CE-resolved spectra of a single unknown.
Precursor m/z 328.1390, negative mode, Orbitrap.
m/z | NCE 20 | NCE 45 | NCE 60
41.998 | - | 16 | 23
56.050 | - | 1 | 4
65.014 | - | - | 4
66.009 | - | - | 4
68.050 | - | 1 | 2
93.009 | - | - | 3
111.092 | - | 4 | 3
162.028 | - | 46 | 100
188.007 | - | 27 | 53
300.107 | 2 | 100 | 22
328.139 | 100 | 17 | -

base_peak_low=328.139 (C14H17F3N5O-); base_peak_high=162.028 (C5H3F3N3-)
Adduct	[M-H]-
Fragments	300.107 C12H13F3N5O-; 188.007 C6HF3N3O-; 162.028 C5H3F3N3-; 41.998 CNO-
Formula	C14H18F3N5O
Smiles	O=C(Nc1cc(C(F)(F)F)ncn1)N1CCN(C2CCC2)CC1
